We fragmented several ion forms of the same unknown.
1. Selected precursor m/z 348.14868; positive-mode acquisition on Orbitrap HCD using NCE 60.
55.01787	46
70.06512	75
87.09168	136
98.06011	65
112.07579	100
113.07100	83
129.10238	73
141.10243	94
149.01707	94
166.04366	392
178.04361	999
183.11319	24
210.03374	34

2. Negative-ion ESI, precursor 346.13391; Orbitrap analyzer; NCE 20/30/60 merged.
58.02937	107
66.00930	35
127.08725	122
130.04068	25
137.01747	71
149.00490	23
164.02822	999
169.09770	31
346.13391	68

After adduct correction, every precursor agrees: 347.1414 from 348.14868 as [M+H]+; 347.1412 from 346.13391 as [M-H]-.
1. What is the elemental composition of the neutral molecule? C16H21N5O2S
2. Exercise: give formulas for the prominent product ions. from the [M+H]+ precursor, 178.04361 C8H8N3S+; 166.04366 C7H8N3S+; 149.01707 C7H5N2S+; 112.07579 C6H10NO+; 87.09168 C4H11N2+
3. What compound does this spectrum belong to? 1-(4-acetylpiperazin-1-yl)-3-({5-methylthieno[2,3-d]pyrimidin-4-yl}amino)propan-1-one
4. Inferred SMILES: CC(=O)N1CCN(C(=O)CCNc2ncnc3scc(C)c23)CC1
